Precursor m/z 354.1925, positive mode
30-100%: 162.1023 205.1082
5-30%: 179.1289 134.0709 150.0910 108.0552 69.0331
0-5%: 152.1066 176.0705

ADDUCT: [M+H]+
FORMULA: C19H23N5O2
FRAGMENTS: 205.1082 C10H13N4O+, 179.1289 C9H15N4+, 162.1023 C9H12N3+
SMILES: O=C(NC1CCCN(c2cccnn2)C1)C1CCOC1c1cccnc1
INSTRUMENT: Orbitrap ID-X
COLLISION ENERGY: NCE 45%
